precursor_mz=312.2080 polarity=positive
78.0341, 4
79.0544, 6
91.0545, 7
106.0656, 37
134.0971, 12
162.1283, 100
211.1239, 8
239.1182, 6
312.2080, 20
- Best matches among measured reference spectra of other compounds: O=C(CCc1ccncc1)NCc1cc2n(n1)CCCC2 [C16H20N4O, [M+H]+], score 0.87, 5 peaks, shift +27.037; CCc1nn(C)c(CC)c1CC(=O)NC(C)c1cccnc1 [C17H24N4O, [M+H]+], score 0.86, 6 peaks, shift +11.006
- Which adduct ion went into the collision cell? [M+H]+
- Monoisotopic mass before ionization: 311.1998
- Formulas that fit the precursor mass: C16H26FN3O2 (-0.6 ppm), C18H30ClNO (-2.8 ppm), C19H25N3O (+3.1 ppm); 14 CHNOPSFCl formulas within 10 ppm
- What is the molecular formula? C19H25N3O
- Formula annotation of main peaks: 162.1283 C11H16N+; 134.0971 C9H12N+; 106.0656 C7H8N+
- Any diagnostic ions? 91.0545 = benzyl/tropylium
- What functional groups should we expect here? amide, tertiary amine, benzene ring, pyridine
- Can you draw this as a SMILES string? CCN(CC)C(C(=O)NCCc1ccccn1)c1ccccc1
- Which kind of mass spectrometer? Bruker timsTOF Pro 2
- Collision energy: 20/40/60 eV combined
- Collision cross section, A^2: 174.8
